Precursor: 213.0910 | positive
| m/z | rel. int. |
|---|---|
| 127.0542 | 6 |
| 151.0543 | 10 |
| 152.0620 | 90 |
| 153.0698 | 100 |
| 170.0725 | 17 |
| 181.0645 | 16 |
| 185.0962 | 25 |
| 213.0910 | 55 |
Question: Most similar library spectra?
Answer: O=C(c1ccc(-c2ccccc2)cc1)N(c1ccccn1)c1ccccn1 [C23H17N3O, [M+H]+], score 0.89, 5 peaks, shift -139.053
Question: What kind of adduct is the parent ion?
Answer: [M+H-H2O]+
Question: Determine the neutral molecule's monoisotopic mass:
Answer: 230.0943
Question: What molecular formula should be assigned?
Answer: C14H14O3
Question: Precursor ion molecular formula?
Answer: C14H13O2+
Question: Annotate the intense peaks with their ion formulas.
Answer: 185.0962 C13H13O+, 181.0645 C13H9O+, 170.0725 C12H10O+, 153.0698 C12H9+, 152.0620 C12H8+, 151.0543 C12H7+, 127.0542 C10H7+
Question: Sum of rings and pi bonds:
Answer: 8
Question: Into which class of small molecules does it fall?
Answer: Kavalactones
Question: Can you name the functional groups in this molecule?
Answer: lactone, methoxy, benzene ring
Question: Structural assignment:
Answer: COC1=CC(=O)OC(C=Cc2ccccc2)C1
Question: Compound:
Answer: Kawain
Question: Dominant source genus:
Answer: Piper
Question: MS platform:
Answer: Orbitrap ID-X, MSn scans merged into one pseudo-MS2
Question: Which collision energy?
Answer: stepped or merged NCE 20/30/40/60
